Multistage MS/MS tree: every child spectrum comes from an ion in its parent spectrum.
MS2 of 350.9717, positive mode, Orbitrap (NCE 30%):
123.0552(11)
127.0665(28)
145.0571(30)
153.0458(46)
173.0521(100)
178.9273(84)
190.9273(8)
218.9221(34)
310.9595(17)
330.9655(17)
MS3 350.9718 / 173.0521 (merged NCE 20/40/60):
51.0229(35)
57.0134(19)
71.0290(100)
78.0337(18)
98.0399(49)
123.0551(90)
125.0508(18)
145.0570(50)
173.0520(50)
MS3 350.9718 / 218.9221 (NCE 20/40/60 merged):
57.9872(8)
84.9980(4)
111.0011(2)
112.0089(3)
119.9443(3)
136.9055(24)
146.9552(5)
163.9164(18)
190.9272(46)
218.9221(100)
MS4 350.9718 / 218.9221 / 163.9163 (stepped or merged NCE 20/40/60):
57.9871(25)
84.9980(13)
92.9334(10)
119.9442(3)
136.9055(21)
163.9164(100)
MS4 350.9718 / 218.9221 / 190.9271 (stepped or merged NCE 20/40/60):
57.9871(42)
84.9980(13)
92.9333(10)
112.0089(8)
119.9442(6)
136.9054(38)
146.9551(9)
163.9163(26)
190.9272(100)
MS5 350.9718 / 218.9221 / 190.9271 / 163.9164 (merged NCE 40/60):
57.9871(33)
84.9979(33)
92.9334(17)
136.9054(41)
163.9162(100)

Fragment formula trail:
C10H10BrF2N4OS+, minus C3H3BrN2S gives C7H7F2N2O+
C10H10BrF2N4OS+, minus C5H6F2N2 gives C5H4BrN2OS+, minus C2HNO gives C3H3BrNS+
C10H10BrF2N4OS+, minus C5H6F2N2 gives C5H4BrN2OS+, minus CO gives C4H4BrN2S+, minus CHN gives C3H3BrNS+
1. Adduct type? [M+H]+
2. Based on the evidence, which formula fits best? C10H9BrF2N4OS
3. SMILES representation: Cc1cc(C(F)F)nn1CC(=O)Nc1ncc(Br)s1
